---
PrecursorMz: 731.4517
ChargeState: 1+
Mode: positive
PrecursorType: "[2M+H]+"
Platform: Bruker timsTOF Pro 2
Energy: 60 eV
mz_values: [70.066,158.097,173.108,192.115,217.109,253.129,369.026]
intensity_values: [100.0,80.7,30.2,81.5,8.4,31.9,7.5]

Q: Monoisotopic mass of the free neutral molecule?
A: 365.2216
Q: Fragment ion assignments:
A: 217.109 C11H13N4O+, 173.108 C11H13N2+, 158.097 C11H12N+, 70.066 C4H8N+
Q: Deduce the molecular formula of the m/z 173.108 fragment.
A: C11H13N2+
Q: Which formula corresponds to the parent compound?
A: C21H27N5O
Q: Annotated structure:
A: Cc1n[nH]c(C)c1C1CCCN1C(=O)NCCc1c[nH]c2cccc(C)c12
